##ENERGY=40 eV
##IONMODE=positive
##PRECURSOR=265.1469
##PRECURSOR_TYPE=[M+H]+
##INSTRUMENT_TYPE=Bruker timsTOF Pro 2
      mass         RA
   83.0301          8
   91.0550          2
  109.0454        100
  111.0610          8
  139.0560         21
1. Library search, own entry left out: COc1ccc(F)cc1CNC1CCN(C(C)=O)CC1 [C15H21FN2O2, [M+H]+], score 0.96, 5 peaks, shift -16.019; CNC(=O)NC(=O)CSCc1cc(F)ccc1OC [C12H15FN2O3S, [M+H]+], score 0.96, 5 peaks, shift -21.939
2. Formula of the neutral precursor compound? C13H17FN4O
3. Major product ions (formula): 139.0560 C8H8FO+, 111.0610 C7H8F+, 109.0454 C7H6F+, 83.0301 C5H4F+
4. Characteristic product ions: 109.0454 = fluorobenzyl
5. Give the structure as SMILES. [nH]1c(NCc2cc(F)ccc2OC)nnc1C(C)C
